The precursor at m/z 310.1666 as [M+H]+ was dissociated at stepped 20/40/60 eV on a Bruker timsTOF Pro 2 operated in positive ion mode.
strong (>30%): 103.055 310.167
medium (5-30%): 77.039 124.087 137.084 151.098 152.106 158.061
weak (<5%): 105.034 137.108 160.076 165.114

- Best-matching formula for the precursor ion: C17H20N5O+
- Note: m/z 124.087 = C6H10N3+
- Which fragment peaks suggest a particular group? 77.039 = phenyl
- Proposed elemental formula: C17H19N5O
- What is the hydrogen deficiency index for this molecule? 11
- Which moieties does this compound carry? tertiary amine; benzene ring
- Assigned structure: CCc1nnc2n1CCN(Cc1ncc(-c3ccccc3)o1)C2
